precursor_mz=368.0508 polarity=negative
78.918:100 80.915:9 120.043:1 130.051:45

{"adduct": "[M-H]-", "formula": "C16H20BrNO4", "precursor_ion": "C16H19BrNO4-", "smiles": "CCC(Cc1cccc(Br)c1)C(=O)N1CCOC(C(=O)O)C1", "instrument": "Bruker timsTOF Pro 2", "collision_energy": "60 eV", "ccs": "181.2"}
